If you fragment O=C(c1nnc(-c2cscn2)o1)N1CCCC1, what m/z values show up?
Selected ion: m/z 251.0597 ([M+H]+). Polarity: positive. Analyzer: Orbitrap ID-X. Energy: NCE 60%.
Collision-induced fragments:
mass/charge,I(rel)
55.0177,4
55.0540,100
56.0129,20
70.0649,4
98.0597,34
